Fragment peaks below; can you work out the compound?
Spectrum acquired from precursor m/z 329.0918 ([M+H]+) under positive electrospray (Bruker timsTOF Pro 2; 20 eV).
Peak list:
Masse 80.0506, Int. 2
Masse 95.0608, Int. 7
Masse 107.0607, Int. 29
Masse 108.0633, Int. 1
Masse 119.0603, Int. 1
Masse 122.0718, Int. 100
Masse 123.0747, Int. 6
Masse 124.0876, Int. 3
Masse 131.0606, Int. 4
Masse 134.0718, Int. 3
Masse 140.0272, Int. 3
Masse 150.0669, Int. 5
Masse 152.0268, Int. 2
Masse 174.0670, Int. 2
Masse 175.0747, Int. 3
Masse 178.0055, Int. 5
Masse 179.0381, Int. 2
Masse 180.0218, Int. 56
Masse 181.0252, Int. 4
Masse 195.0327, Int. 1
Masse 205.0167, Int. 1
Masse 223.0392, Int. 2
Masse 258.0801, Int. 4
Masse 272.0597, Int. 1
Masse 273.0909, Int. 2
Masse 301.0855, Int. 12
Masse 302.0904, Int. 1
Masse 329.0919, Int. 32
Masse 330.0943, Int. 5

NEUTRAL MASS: 328.0839
PRECURSOR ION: C15H14ClN6O+
FRAGMENTS: 150.0669 C7H8N3O+; 134.0718 C7H8N3+; 124.0876 C6H10N3+; 122.0718 C6H8N3+; 107.0607 C6H7N2+; 95.0608 C5H7N2+
FORMULA: C15H13ClN6O
SMILES: O=C(c1cn(-c2ccc(Cl)cc2)nn1)N1CCc2nc[nH]c2C1
